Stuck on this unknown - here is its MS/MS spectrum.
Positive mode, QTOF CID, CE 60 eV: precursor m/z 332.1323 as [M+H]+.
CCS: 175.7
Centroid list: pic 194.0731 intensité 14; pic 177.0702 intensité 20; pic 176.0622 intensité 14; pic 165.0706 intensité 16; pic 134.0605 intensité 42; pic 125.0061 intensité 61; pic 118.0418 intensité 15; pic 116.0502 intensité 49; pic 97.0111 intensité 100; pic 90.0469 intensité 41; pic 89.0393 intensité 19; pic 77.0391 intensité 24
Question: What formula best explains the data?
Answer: C18H21NO3S
Question: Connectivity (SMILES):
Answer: CC(C)CNC(=O)c1ccccc1CS(=O)(=O)c1ccccc1
